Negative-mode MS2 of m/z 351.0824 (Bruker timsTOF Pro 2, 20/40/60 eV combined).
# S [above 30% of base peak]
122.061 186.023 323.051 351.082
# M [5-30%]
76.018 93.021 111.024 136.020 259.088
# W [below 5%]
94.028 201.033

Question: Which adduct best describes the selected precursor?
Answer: [M-H]-
Question: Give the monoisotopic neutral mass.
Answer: 352.0893
Question: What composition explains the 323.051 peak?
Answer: C14H12FN2O4S-
Question: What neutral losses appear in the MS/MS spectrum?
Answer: C2H4 (ethylene) to 323.051
Question: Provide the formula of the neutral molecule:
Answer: C16H17FN2O4S
Question: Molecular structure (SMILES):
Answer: CCOc1ccc(S(=O)(=O)NC2CCOc3ccc(F)cc32)cn1
